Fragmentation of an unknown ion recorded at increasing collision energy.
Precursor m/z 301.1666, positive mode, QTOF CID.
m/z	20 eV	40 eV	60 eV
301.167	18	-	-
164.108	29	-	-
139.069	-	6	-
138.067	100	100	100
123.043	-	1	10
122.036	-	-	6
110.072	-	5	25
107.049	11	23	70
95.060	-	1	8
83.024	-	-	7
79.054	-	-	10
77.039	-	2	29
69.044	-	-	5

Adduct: [M+H]+
Fragments: 164.108 C10H14NO+; 138.067 C6H8N3O+; 110.072 C5H8N3+; 107.049 C7H7O+; 77.039 C6H5+
Formula: C16H20N4O2
Smiles: Cc1cc(NC(=O)N(Cc2cccc(O)c2)C2CC2)n(C)n1
Name: 1-cyclopropyl-3-(1,3-dimethyl-1H-pyrazol-5-yl)-1-[(3-hydroxyphenyl)methyl]urea
